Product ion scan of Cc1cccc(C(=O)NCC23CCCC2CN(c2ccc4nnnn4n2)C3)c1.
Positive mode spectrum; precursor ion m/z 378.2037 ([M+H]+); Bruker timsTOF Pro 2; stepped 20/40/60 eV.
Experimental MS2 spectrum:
- Large (30-100%): 91.0554 119.0501 322.1921 378.2047
- Medium (5-30%): 145.0769 146.0859 160.1131 173.1077 175.1239 187.1237 257.1662 295.1806
CCS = 186.9
